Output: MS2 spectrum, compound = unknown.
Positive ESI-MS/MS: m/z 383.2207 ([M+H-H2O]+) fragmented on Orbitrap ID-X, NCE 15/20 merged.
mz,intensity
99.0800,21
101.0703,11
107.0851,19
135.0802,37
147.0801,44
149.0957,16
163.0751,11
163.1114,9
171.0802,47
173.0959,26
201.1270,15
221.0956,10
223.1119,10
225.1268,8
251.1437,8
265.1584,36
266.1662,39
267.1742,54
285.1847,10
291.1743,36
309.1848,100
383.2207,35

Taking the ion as [M+H-H2O]+, the neutral mass is 383.2207 + 17.0033 = 400.2240 Da.
Candidates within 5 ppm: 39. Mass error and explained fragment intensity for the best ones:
C18H33N4O4P +0.1 ppm, 94%
C17H29FN6O4 +1.4 ppm, 95%
C24H32O5 -2.5 ppm, 98%
C20H28N6O3 +4.2 ppm, 76%
In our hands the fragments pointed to C24H32O5: -2.5 ppm, RDBE 9.
Going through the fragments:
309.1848 C21H25O2+, loss of C3H6O2
267.1742 C19H23O+, loss of C5H8O3
266.1662 C19H22O+, loss of C5H9O3
171.0802 C12H11O+, loss of C12H20O3
147.0801 C10H11O+, loss of C14H20O3
Identify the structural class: Lipids and lipid-like molecules > Steroids and steroid derivatives > Pregnane steroids
The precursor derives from deprodone propionate (C24H32O5), SMILES CCC(=O)OC1(C(C)=O)CCC2C3CCC4=CC(=O)C=CC4(C)C3C(O)CC21C.
